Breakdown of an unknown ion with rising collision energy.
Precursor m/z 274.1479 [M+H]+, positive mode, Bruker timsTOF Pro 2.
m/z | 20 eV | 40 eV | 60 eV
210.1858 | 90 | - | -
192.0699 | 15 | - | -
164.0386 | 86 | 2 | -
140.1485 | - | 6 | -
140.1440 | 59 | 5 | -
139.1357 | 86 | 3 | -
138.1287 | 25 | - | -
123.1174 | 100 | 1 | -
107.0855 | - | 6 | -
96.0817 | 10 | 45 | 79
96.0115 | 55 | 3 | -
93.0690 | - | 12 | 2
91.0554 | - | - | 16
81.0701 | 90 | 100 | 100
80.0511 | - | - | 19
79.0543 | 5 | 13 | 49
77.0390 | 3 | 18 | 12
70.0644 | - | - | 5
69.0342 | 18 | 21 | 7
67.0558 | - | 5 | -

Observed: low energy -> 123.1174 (C9H15+) base peak; high energy -> 81.0701 (C6H9+) base peak.
Formula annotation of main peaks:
192.0699 C7H14NO3S+; 164.0386 C5H10NO3S+; 140.1440 C9H18N+; 139.1357 C9H17N+; 138.1287 C9H16N+; 123.1174 C9H15+; 96.0817 C6H10N+; 96.0115 CH6NO2S+
What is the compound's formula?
C13H23NO3S
Give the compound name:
N-(2-cyclohexylcyclopropyl)oxolane-3-sulfonamide
Connectivity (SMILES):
O=S(=O)(NC1CC1C1CCCCC1)C1CCOC1
